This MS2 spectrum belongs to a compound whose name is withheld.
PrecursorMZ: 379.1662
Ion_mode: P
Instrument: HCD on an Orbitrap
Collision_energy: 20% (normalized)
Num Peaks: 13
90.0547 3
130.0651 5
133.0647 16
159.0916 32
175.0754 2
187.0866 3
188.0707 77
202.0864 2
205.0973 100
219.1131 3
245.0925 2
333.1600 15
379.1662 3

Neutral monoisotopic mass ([M+H]+): 379.1662 - 1.0073 = 378.1589 Da
49 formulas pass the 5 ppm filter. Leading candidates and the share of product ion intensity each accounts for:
C19H23FN2O5 -0.5 ppm, 100%
C15H22N8O2S +0.7 ppm, 100%
C22H22N2O4 +2.6 ppm, 100%
Tie-break: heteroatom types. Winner C22H22N2O4 (+2.6 ppm, RDBE 13); runner-up C19H23FN2O5 needs more element kinds.
What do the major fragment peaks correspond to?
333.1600 C21H21N2O2+, loss of formic acid (or H2O + CO) (CH2O2)
205.0973 C11H13N2O2+, loss of C11H10O2
188.0707 C11H10NO2+, loss of C11H13NO2
159.0916 C10H11N2+, loss of C12H12O4; tryptophan immonium
133.0647 C9H9O+, loss of C13H14N2O3
These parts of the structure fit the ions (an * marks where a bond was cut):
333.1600 *C(Cc1c[nH]c2ccccc12)NC(=O)CCc1ccc2c(c1)CCO2
205.0973 *NC(Cc1c[nH]c2ccccc12)C(=O)O
188.0707 *C(Cc1c[nH]c2ccccc12)C(=O)O
159.0916 *NC(*)Cc1c[nH]c2ccccc12
What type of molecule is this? Organic acids and derivatives / Carboxylic acids and derivatives
What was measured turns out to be O=C(CCc1ccc2c(c1)CCO2)NC(Cc1c[nH]c2ccccc12)C(=O)O, i.e. C22H22N2O4.
Stereo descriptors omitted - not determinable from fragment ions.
